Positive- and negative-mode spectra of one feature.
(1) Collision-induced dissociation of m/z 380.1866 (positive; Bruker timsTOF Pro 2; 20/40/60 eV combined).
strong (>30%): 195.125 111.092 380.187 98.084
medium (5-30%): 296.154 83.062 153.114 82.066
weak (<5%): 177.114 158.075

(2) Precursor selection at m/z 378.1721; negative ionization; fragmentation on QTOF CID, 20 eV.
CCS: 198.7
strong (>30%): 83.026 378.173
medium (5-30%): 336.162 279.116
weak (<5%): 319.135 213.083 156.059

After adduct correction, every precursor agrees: 379.1793 from 380.1866 as [M+H]+, 379.1794 from 378.1721 as [M-H]-.
Which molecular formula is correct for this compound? C16H25N7O2S
Label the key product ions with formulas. from the [M+H]+ precursor, 296.154 C13H22N5OS+, 195.125 C9H15N4O+, 111.092 C6H11N2+, 98.084 C5H10N2+, 83.062 C4H7N2+
Structural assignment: N1(CC(=O)Nc2nnc(CCCC)s2)CCN(Cc2noc(C)n2)CC1
